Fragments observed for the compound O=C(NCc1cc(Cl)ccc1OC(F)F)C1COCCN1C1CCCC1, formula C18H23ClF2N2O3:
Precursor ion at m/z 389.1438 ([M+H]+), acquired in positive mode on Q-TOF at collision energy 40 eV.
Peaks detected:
<masses>86.061 154.123 191.008</masses>
<heights>0.454 1.000 0.040</heights>
<ann>"C4H8NO+" "C9H16NO+" "C8H6ClF2O+"</ann>
CCS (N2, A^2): 186.4
